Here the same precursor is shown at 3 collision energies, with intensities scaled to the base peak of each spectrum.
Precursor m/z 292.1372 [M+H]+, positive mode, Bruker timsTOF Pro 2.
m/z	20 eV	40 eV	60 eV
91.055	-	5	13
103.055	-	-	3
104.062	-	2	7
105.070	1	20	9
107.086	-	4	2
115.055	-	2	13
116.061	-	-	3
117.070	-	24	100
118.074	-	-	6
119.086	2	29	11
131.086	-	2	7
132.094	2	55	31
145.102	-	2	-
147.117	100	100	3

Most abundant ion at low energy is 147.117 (C11H15+); at high energy it is 117.070 (C9H9+).
Which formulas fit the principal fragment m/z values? 147.117 C11H15+; 132.094 C10H12+; 119.086 C9H11+; 117.070 C9H9+; 115.055 C9H7+; 91.055 C7H7+. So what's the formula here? C16H21NO2S. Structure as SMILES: CC(C)(C)c1ccc(CS(=O)Cc2cc(C)on2)cc1.
